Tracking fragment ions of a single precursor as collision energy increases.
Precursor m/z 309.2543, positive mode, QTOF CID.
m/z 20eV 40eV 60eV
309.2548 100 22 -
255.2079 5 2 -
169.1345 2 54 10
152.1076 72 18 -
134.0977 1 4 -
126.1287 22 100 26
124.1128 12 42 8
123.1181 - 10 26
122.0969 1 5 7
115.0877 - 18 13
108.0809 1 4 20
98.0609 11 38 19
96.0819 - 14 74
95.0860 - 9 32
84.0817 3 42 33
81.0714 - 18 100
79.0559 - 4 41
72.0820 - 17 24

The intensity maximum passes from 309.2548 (C18H33N2O2+) at low energy to 81.0714 (C6H9+) at high energy.
- How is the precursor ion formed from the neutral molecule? [M+H]+
- Assigned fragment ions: 169.1345 C9H17N2O+; 152.1076 C9H14NO+; 126.1287 C8H16N+; 124.1128 C8H14N+; 123.1181 C9H15+; 115.0877 C5H11N2O+; 108.0809 C7H10N+; 98.0609 C5H8NO+
- Write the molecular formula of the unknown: C18H32N2O2
- SMILES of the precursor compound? CC(C)(CNC(=O)N(CC1CC1)C1CCC1)C1CCOCC1
- Annotated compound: 3-cyclobutyl-3-(cyclopropylmethyl)-1-[2-methyl-2-(oxan-4-yl)propyl]urea
